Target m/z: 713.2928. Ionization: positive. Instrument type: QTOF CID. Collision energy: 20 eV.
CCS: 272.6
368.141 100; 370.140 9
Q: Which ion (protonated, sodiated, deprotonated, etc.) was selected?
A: [2M+Na]+
Q: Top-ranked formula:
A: C18H23N3O2S
Q: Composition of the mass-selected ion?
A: C36H46N6NaO4S2+
